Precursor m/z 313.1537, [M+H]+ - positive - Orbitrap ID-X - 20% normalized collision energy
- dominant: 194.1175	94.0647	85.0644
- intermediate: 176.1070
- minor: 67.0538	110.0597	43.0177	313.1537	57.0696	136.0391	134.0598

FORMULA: C18H20N2O3
NAME: N-phenyl-N'-[2-(tetrahydro-2-furanylmethoxy)phenyl]urea
SMILES: O=C(Nc1ccccc1)Nc1ccccc1OCC1CCCO1
